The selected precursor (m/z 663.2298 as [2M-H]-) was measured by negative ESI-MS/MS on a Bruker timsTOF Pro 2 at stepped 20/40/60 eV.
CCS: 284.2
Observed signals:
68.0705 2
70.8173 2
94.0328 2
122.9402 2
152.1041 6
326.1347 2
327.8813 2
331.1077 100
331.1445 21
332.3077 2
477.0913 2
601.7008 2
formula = C17H17FN2O4
groups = carboxylic acid; amide; benzene ring; aryl fluoride
smiles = CC(CC(=O)O)(NC(=O)c1cc(C2CC2)no1)c1ccc(F)cc1
